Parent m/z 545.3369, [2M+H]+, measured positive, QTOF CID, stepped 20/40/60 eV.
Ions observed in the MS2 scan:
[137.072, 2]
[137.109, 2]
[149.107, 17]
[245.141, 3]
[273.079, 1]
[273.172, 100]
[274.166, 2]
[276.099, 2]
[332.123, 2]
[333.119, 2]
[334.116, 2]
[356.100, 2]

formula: C15H20N4O
fragments: 273.172 C15H21N4O+; 245.141 C13H17N4O+; 149.107 C9H13N2+
smiles: n1[nH]c(C)cc1C1CCCN(C(=O)C2(C#N)CCC2)C1
name: 1-[3-(5-methyl-1H-pyrazol-3-yl)piperidine-1-carbonyl]cyclobutane-1-carbonitrile
